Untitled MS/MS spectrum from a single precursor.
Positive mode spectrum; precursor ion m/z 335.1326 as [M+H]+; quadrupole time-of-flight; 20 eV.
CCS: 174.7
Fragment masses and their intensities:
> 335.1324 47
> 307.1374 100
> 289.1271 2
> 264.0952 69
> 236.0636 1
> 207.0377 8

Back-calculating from [M+H]+, 335.1326 - 1.0073 yields a neutral mass of 334.1253 Da.
The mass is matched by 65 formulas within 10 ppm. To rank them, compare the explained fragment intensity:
C13H17F3N4O3 +0.1 ppm, 100%
C11H14N10O3 +0.9 ppm, 100%
C16H16F2N4O2 +3.6 ppm, 100%
C10H18N6O7 +4.9 ppm, 100%
Coverage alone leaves C16H16F2N4O2 and C11H14N10O3 tied. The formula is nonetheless C16H16F2N4O2 (+3.6 ppm, RDBE 10).
Interpreting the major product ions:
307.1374 C15H17F2N4O+, loss of carbon monoxide (CO)
264.0952 C13H12F2N3O+, loss of C3H5NO
207.0377 C10H5F2N2O+, loss of C6H12N2O
The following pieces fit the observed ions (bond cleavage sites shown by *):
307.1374 *NCCCN(C(=O)c1ccn(-c2cc(F)cc(F)c2)n1)C(*)C
207.0377 *C(=O)c1ccn(-c2cc(F)cc(F)c2)n1
The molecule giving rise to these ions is CC1C(=O)NCCCN1C(=O)c1ccn(-c2cc(F)cc(F)c2)n1 (C16H16F2N4O2).
